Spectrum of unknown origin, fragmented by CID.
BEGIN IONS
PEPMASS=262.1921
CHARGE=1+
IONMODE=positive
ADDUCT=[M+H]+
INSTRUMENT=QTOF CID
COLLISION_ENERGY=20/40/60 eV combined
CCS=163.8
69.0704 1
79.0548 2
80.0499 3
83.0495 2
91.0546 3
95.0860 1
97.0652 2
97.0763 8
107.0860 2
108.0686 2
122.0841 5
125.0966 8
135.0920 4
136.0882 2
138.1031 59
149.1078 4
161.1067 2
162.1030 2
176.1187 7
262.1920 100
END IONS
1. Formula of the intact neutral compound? C15H23N3O
2. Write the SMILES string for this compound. Cc1cc(N(C)C2C3CCOC3C2(C)C)nc(C)n1
3. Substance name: N-{7,7-dimethyl-2-oxabicyclo[3.2.0]heptan-6-yl}-N,2,6-trimethylpyrimidin-4-amine
